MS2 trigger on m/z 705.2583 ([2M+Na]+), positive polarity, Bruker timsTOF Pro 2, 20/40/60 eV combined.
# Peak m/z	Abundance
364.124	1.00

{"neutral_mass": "341.1340", "formula": "C19H17F2N3O"}
